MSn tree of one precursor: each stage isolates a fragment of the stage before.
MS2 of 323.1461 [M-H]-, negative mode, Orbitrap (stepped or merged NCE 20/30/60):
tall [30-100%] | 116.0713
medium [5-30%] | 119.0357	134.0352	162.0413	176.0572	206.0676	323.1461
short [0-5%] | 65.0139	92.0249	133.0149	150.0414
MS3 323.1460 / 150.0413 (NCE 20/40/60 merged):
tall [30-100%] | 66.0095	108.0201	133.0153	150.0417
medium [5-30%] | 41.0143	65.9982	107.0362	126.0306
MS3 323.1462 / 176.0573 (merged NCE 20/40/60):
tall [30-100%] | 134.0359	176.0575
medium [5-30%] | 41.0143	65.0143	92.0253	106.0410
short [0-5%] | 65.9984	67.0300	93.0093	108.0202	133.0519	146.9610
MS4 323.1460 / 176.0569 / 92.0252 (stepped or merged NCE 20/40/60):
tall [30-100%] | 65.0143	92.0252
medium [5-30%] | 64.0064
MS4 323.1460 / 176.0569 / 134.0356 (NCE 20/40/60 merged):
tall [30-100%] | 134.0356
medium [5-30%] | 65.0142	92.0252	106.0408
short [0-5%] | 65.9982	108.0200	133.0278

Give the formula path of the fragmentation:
C13H19N6O4-, minus C8H15NO3 gives C5H4N5O-
C13H19N6O4-, minus C6H13NO3 gives C7H6N5O-, minus CH2N2 gives C6H4N3O-
Formula: C13H20N6O4
Class: Amino acids, peptides, and analogues
Smiles: CC(C)C(N)C(=O)OCCOCn1cnc2c(=O)nc(N)[nH]c21
Name: Valacyclovir
